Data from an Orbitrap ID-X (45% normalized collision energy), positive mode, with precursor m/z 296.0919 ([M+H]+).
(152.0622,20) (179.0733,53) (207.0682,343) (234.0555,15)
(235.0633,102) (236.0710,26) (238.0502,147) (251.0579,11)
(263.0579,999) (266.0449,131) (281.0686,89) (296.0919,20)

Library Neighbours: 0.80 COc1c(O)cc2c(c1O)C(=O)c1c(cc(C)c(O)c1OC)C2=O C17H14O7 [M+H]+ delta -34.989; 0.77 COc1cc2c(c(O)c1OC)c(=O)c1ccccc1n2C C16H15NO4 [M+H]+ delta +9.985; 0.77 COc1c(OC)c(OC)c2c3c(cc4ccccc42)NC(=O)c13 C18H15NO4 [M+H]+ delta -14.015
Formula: C17H13NO4
Fragments: 263.0579 C16H9NO3+, 238.0502 C14H8NO3+, 207.0682 C14H9NO+
Rdbe: 12
Np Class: Alkaloids > Tyrosine alkaloids
Groups: lactam; phenol; methoxy; benzene ring
Name: Piperolactam D
Smiles: COc1c(OC)c(O)c2c3c(cc4ccccc42)NC(=O)c13
Main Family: Piperaceae
